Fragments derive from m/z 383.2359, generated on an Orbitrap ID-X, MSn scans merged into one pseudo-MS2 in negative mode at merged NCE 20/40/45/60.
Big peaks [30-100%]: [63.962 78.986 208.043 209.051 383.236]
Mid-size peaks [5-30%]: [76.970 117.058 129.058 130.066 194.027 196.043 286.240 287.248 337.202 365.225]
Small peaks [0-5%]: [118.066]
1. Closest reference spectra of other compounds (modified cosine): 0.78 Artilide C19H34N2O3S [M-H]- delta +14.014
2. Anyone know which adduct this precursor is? [M-H]-
3. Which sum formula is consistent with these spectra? C20H36N2O3S
4. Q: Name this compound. Ibutilide
5. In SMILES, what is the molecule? c1cc(C(O)CCCN(CC)CCCCCCC)ccc1NS(C)(=O)=O
